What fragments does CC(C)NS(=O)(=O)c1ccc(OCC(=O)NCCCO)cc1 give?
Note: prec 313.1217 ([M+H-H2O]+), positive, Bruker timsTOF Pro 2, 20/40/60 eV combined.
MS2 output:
# Big peaks, over 30%
99.0681 [C5H9NO+]	313.1223 [C14H21N2O4S+]
# Mid-size peaks, 5 to 30%
107.0493 [C7H7O+]	183.0357 [C8H9NO2S+]	190.0864 [C11H12NO2+]	191.0930 [C11H13NO2+]	206.0814 [C11H12NO3+]	228.0701 [C10H14NO3S+]
Collision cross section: 183.4
